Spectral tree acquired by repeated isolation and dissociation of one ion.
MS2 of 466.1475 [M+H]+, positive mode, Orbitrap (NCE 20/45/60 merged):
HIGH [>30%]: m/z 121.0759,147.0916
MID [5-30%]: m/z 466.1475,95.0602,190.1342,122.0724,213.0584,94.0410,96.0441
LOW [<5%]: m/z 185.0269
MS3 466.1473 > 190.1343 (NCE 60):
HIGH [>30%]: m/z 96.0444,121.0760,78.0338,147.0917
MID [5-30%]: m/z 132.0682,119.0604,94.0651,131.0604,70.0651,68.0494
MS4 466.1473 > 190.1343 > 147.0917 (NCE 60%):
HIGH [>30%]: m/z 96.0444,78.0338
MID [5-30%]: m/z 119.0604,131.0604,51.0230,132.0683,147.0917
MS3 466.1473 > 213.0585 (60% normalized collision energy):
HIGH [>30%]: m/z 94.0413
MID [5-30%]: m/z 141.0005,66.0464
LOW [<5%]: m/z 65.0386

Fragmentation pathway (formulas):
C21H28N3O5S2+ -(C10H12O5S2)-> C11H16N3+ -(C2H5N)-> C9H11N2+
C21H28N3O5S2+ -(C11H15N3O2S)-> C10H13O3S+
Molecular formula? C21H27N3O5S2. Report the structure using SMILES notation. O=S1(=O)CC(N2CCN(c3ccccn3)CC2)C(S(=O)(=O)c2ccc(OCC)cc2)C1.
